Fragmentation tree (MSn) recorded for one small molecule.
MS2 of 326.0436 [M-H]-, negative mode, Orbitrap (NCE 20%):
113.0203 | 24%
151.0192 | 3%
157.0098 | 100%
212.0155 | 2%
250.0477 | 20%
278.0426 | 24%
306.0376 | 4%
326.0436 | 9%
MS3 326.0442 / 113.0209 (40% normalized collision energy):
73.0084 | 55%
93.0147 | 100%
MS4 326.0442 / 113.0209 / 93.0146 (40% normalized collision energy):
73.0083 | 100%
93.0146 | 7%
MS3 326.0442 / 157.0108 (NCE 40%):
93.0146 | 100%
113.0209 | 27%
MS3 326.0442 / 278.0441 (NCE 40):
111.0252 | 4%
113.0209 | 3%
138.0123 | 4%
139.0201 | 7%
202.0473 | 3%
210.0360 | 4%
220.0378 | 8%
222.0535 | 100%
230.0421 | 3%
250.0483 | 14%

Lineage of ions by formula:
C15H8F4NO3-, minus C9H5F2NO3 gives C6H3F2-, minus FH gives C6H2F-
C15H8F4NO3-, minus C8H5F2NO gives C7H3F2O2-
1. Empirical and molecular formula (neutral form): C15H9F4NO3
2. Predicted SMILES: O=C(COC(=O)c1ccc(F)cc1F)Nc1cc(F)cc(F)c1
